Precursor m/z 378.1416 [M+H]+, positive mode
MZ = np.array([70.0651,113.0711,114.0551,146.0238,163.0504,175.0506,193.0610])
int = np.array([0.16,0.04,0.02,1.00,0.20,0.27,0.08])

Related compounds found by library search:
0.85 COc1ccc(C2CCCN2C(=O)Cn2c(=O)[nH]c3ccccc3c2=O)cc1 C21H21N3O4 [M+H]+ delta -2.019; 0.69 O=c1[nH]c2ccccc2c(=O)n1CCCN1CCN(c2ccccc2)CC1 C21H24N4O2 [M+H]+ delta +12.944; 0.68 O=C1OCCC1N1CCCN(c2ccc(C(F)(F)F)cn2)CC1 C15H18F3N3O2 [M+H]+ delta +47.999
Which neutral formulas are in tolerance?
C16H19N5O6 (+2.1 ppm), C12H18F3N9S (-3.9 ppm), C22H20FN3S (-5.0 ppm); 54 CHNOPSFCl formulas within 5 ppm
What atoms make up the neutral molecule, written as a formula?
C16H19N5O6
Going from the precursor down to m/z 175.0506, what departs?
C7H13N3O4
What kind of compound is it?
Organic acids and derivatives > Carboxylic acids and derivatives
Translate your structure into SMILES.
NC(=O)NCCCC(NC(=O)Cn1c(=O)[nH]c2ccccc2c1=O)C(=O)O
Instrument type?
Orbitrap ID-X
Energy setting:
60% (normalized)
